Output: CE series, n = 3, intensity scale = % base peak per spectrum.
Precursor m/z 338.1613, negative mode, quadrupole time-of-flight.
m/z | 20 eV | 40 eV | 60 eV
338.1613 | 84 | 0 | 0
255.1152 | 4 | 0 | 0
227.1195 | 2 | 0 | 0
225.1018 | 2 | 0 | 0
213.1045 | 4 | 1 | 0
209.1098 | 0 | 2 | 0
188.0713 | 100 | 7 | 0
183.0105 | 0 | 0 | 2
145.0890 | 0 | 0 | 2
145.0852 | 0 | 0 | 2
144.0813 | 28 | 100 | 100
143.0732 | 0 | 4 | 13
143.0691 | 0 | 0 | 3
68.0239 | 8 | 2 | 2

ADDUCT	[M-H]-
FORMULA	C18H21N5O2
SMILES	Cc1c(C)ccc2[nH]c(C(=O)N3CCOC(Cn4ccnn4)C3)cc12
